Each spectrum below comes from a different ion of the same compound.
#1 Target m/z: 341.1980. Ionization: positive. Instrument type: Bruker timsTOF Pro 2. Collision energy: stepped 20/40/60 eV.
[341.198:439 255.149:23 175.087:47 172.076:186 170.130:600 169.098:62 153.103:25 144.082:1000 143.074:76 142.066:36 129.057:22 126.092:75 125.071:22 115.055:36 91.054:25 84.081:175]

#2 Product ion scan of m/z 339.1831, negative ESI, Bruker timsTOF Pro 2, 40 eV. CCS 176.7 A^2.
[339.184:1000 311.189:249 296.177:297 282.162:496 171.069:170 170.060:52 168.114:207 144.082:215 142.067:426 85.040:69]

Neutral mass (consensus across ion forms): 340.1907 from 341.1980 as [M+H]+, 340.1904 from 339.1831 as [M-H]-
Formula: C19H24N4O2
Fragments: from the [M-H]- precursor, 311.189 C18H23N4O-, 296.177 C18H22N3O-, 282.162 C17H20N3O-, 144.082 C10H10N-, 142.067 C10H8N-
Smiles: c1c(C)ccc2c(CC(=O)N3CCC(N4CCNC4=O)CC3)c[nH]c12
Name: 1-{1-[2-(6-methyl-1H-indol-3-yl)acetyl]piperidin-4-yl}imidazolidin-2-one
